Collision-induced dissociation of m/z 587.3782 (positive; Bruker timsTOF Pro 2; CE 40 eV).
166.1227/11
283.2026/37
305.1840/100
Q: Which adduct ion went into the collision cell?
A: [2M+Na]+
Q: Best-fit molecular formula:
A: C15H26N2O3
Q: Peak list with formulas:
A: 305.1840 C15H26N2NaO3+; 166.1227 C10H16NO+
Q: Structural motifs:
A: urea; pyrrolidine
Q: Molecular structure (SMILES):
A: O=C(NCC1COCCO1)N1CCCC1C1CCCC1
